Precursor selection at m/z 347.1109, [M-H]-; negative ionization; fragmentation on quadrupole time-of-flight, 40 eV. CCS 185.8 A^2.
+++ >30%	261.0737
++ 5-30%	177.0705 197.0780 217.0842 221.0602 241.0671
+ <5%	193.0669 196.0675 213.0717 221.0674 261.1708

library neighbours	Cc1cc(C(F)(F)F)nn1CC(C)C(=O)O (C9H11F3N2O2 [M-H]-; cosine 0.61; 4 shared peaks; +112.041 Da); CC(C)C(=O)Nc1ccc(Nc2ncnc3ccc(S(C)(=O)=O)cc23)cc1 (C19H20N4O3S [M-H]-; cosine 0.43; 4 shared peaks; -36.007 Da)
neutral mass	348.1173
formula	C19H18F2O4
fragments	261.0737 C15H11F2O2-; 241.0671 C15H10FO2-; 221.0602 C15H9O2-; 217.0842 C14H11F2-; 177.0705 C14H9-
smiles	CC(C)(Oc1cc2c(cc1-c1cccc(C(F)F)c1)CCO2)C(=O)O
